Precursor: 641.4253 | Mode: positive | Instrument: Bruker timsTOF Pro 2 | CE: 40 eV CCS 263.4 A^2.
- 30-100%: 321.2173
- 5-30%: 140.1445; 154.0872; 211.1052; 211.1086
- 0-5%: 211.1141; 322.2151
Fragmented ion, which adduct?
[2M+H]+
Composition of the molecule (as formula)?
C18H28N2O3
Fragment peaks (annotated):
321.2173 C18H29N2O3+, 211.1086 C10H15N2O3+, 154.0872 C8H12NO2+, 140.1445 C9H18N+
Please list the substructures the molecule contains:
amide, methoxy, secondary amine, benzene ring
What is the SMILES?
COc1cc(NC(=O)CNC2CCC(C)C(C)C2)cc(OC)c1
